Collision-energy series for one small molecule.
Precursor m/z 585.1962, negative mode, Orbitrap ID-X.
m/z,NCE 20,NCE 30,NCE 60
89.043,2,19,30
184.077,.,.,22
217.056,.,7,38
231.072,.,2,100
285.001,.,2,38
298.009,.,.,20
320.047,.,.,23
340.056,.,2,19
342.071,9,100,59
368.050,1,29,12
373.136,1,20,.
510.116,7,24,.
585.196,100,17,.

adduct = [M-H]-
fragments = 342.071 C19H17ClNOS-; 340.056 C19H15ClNOS-; 89.043 C4H9S-
formula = C34H35ClN2O3S
smiles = CC(C)(C)Sc1c(CC(C)(C)C(=O)O)n(Cc2ccc(Cl)cc2)c2ccc(OCc3ccc4ccccc4n3)cc12
name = Quiflapon
